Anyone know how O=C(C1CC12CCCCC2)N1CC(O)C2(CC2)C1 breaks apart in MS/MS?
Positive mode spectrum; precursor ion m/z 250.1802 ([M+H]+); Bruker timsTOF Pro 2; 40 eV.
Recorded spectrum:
137.096,0.16 / 122.062,0.03 / 119.085,0.20 / 117.071,0.06
109.101,0.32 / 109.065,0.05 / 96.081,1.00 / 95.085,0.31
95.049,0.05 / 94.065,0.26 / 93.070,0.36 / 91.054,0.88
81.070,0.25 / 81.057,0.06 / 80.049,0.04 / 79.054,0.28
77.038,0.29 / 69.070,0.05 / 68.049,0.11 / 67.054,0.38
